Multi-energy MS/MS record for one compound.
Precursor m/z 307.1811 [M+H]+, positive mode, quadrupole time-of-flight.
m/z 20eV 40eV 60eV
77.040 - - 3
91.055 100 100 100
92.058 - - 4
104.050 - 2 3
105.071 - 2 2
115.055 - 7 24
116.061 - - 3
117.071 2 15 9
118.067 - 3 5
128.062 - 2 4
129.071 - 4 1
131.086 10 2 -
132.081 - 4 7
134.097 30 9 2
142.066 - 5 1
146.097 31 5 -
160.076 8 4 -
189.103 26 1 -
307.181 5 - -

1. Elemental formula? C20H22N2O
2. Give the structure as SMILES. CC1CN(C(=O)NC2(c3ccccc3)CC2)C1c1ccccc1
